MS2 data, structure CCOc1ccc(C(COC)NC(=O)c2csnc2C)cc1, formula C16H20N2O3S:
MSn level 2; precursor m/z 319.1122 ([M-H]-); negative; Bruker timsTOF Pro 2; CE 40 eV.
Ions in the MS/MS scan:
98.008,100 <C4H4NS->;243.025,31 <C12H7N2O2S->;118.030,21;245.039,13 <C12H9N2O2S->;257.039,12 <C13H9N2O2S->;98.991,8;217.020,4;185.048,3;117.035,3;71.991,3;161.007,2;187.011,2;159.033,2
